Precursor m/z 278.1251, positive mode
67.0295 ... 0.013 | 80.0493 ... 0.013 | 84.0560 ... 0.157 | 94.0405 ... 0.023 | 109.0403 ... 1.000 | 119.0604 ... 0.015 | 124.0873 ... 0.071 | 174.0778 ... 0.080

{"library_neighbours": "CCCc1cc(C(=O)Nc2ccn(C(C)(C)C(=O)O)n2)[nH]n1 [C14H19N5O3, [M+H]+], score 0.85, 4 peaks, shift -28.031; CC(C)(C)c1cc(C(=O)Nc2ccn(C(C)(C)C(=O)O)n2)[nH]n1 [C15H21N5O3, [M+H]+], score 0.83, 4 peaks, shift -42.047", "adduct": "[M+H]+", "formula": "C12H15N5O3", "fragments": "174.0778 C8H8N5+, 109.0403 C5H5N2O+, 84.0560 C3H6N3+", "smiles": "n1(C(C)(C)C(=O)O)ccc(NC(=O)c2cc(C)[nH]n2)n1", "instrument": "Bruker timsTOF Pro 2", "collision_energy": "60 eV", "ccs": "162.8"}
